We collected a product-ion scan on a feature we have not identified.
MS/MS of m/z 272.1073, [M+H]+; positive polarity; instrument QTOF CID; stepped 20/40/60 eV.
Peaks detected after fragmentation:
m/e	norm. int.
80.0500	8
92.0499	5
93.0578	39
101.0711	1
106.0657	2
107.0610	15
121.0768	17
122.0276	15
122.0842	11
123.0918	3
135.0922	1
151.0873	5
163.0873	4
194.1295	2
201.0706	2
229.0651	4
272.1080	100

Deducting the [M+H]+ adduct from the precursor gives 272.1073 - 1.0073 = 271.1000 Da.
Formula: C11H17N3O3S, +3.5 ppm, RDBE 5 (one of 27 candidates at 10 ppm).
Top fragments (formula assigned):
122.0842 C7H10N2+, loss of C4H8NO3S
122.0276 C3H8NO2S+, loss of C8H10N2O
121.0768 C7H9N2+, loss of C4H9NO3S
107.0610 C6H7N2+, loss of C5H11NO3S
93.0578 C6H7N+, loss of C5H11N2O3S
Observed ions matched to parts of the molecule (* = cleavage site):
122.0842 *N(C)Cc1ccncc1
122.0276 *CN(C)S(C)(=O)=O
121.0768 *N(C)Cc1ccncc1
107.0610 *N(*)Cc1ccncc1
The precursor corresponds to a C11H17N3O3S species with structure CN(Cc1ccncc1)C(=O)CN(C)S(C)(=O)=O.
